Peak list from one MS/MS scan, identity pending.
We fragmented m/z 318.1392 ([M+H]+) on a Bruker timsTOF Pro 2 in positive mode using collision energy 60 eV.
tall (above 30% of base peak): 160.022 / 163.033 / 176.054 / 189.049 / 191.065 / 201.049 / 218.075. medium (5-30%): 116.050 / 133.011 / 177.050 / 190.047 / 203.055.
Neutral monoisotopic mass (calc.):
317.1310
What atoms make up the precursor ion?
C15H20N5OS+
Major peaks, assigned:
218.075 C11H12N3S+; 201.049 C11H9N2S+; 189.049 C10H9N2S+
Ion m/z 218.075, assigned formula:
C11H12N3S+
Q: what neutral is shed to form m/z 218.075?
C4H8N2O
Neutral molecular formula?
C15H19N5OS
Double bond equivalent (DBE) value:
9
Functional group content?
lactam; tertiary amine; aniline nitrogen; piperazine; thiophene; pyrimidine
Which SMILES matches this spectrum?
Nc1nc(CN2CCNC(=O)C2)nc2sc3c(c12)CCCC3
